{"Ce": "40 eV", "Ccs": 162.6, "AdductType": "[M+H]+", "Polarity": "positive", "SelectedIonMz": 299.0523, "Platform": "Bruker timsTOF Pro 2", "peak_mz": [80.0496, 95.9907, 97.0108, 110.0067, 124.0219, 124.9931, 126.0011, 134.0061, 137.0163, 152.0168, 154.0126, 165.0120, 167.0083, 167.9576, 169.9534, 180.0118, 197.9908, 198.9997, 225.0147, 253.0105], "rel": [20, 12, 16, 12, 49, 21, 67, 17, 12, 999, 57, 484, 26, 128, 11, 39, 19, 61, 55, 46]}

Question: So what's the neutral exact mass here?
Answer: 298.0446
Question: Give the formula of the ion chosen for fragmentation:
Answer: C12H15N2O3S2+
Question: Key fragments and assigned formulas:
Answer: 253.0105 C10H9N2O2S2+, 225.0147 C9H9N2OS2+, 198.9997 C7H7N2OS2+, 167.9576 C6H2NOS2+, 165.0120 C7H5N2OS+
Question: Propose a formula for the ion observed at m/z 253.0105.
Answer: C10H9N2O2S2+
Question: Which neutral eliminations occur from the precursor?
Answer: C2H6O (ethanol) to 253.0105, C3H6O2 (C3H6O2 (methyl acetate or propionic acid)) to 225.0147
Question: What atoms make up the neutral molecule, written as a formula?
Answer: C12H14N2O3S2
Question: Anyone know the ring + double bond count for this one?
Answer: 7
Question: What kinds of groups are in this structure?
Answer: ester, thioether, thiophene, pyrimidine
Question: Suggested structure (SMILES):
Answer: C(C)(Sc1nc2ccsc2c(=O)n1C)C(=O)OCC
